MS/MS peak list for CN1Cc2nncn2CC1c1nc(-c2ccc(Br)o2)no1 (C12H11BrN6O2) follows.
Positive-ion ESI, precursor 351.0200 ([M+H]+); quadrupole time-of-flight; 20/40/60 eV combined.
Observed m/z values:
**s [30-100%]** 137.083	351.020
**m [5-30%]** 70.041	83.049	96.056	97.064	109.074	111.067	123.067	192.088
**w [0-5%]** 68.050	82.066	156.941	184.935
CCS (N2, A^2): 171.3
